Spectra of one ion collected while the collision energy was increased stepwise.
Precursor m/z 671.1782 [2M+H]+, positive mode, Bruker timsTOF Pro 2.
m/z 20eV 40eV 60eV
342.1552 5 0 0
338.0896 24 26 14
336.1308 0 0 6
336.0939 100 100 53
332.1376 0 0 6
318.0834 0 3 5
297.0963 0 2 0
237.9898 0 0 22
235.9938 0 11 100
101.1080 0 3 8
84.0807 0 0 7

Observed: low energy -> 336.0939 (C16H19ClN3OS+) base peak; high energy -> 235.9938 (C11H7ClNOS+) base peak.
{"fragments": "336.0939 C16H19ClN3OS+; 235.9938 C11H7ClNOS+", "formula": "C16H18ClN3OS", "smiles": "NCC1CCN(C(=O)Cc2csc(-c3ccccc3Cl)n2)C1"}
